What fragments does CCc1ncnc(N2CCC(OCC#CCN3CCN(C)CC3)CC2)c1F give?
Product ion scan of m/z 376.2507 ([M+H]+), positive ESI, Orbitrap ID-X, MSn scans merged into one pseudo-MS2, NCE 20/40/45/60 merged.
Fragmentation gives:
tall [above 30% of base peak] | 154.0774 [C7H9FN3+] 208.1246 [C11H15FN3+] 376.2502 [C20H31FN5O+]
medium [5-30%] | 42.0338 [C2H4N+] 51.0229 [C4H3+] 58.0651 [C3H8N+] 70.0650 [C4H8N+] 71.0291 78.0338 [C5H4N+] 113.1072 [C6H13N2+] 125.0509 [C6H6FN2+] 139.0540 180.0932 [C9H11FN3+] 224.1195 [C11H15FN3O+] 278.1666 [C15H21FN3O+]
short [below 5%] | 67.0542 [C5H7+] 97.0760 [C5H9N2+] 98.0400 98.0838 [C5H10N2+] 165.0696
